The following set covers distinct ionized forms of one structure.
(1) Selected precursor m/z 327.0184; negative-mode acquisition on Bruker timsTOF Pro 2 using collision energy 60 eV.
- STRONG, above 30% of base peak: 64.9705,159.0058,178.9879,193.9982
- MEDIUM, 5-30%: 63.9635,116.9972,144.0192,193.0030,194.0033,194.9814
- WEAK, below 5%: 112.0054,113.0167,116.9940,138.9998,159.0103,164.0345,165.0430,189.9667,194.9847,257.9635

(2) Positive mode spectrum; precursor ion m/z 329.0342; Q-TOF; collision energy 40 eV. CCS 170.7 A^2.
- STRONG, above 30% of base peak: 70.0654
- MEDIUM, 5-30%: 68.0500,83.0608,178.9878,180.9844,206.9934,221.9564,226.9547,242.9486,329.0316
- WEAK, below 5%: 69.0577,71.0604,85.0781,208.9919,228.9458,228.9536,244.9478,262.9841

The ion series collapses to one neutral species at 328.0257 from 327.0184 as [M-H]-; 328.0269 from 329.0342 as [M+H]+.
- Molecular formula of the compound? C11H12ClF3N2O2S
- Identify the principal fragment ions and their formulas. from the [M-H]- precursor, 178.9879 C7H3ClF3-; 144.0192 C7H3F3-; 64.9705 HO2S-; 63.9635 O2S-
- Structure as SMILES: O=S(=O)(NC1CCNC1)c1ccc(Cl)c(C(F)(F)F)c1
